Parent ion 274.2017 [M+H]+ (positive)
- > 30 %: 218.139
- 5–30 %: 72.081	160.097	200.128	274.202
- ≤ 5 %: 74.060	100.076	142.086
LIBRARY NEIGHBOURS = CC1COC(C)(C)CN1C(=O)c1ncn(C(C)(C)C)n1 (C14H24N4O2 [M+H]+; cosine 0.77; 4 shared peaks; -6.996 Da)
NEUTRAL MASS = 273.1940
CANDIDATE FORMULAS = C14H27NO4 (+1.5 ppm), C15H23N5 (-3.4 ppm)
FORMULA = C14H27NO4
SMILES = CC(C)(C)OC(=O)CC1CC(CCN)OC(C)(C)O1
INSTRUMENT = Orbitrap ID-X
COLLISION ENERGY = 20% (normalized)
